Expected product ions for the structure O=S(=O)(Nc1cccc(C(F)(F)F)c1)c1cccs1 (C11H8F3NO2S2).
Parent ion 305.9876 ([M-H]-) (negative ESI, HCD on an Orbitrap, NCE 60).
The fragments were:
159.029: 100 "C7H4F3N-"
96.999: 72
82.995: 42
305.987: 18 "C11H7F3NO2S2-"
98.990: 10
70.995: 8
81.988: 8
158.022: 6 "C7H3F3N-"
242.025: 6
182.006: 6
56.980: 6
208.037: 5
210.053: 5
146.957: 5 "C4H3O2S2-"
202.012: 4
241.017: 3
222.019: 3
95.991: 3
160.037: 2 "C7H5F3N-"
184.037: 2
